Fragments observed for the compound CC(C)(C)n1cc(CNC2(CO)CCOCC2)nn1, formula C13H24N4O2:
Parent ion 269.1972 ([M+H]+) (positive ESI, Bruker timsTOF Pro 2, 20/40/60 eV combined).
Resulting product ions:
(79.055 3); (82.041 16); (82.066 3); (94.066 5); (95.073 6); (97.065 6)
(99.067 100); (108.081 4); (110.097 20); (138.103 10); (155.130 66); (213.135 28)
(269.198 56)
CCS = 169.2
